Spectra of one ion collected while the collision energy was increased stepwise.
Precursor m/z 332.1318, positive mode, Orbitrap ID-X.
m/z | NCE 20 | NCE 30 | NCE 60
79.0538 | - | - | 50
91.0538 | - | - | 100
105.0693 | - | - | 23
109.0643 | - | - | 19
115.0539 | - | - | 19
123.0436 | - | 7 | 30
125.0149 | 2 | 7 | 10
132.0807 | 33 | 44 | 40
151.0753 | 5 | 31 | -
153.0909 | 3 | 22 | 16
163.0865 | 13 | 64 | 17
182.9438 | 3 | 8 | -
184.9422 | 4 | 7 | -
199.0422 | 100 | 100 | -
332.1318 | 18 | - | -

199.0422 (C9H11O3S+) is most intense at low collision energy but is overtaken by 91.0538 (C7H7+) at high collision energy.
ADDUCT: [M+H]+
FRAGMENTS: 199.0422 C9H11O3S+, 132.0807 C9H10N+, 115.0539 C9H7+, 109.0643 C7H9O+, 105.0693 C8H9+, 91.0538 C7H7+, 79.0538 C6H7+
FORMULA: C18H21NO3S
SMILES: CCOc1ccc(S(=O)(=O)N2CCc3ccccc3C2)cc1C
